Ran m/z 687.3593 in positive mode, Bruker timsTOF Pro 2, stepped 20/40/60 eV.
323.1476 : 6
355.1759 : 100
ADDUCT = [2M+Na]+
FORMULA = C17H24N4O3
FRAGMENTS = 323.1476 C16H20N4NaO2+
SMILES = COC(=O)NC1(C(=O)Nc2ccc(N3CCCC3)cn2)CCCC1
